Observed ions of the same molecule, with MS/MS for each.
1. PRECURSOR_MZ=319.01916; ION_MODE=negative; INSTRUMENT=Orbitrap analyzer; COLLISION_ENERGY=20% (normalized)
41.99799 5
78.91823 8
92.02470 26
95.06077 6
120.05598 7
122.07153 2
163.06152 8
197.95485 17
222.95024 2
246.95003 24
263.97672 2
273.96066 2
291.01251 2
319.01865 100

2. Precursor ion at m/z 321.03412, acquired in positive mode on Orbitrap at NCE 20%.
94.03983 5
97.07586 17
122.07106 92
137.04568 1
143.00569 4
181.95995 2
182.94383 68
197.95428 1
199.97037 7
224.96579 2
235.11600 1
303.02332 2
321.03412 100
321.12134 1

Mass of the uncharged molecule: 320.0264 from 319.01916 as [M-H]-, 320.0268 from 321.03412 as [M+H]+.
FORMULA	C13H13BrN4O
FRAGMENTS	from the [M-H]- precursor, 197.95485 C7H5BrNO-; 163.06152 C7H7N4O-; 120.05598 C6H6N3-; 92.02470 C4H2N3-; 78.91823 Br-
SMILES	N(=Cc1cnn(CC)c1)NC(=O)c1ccc(Br)cc1
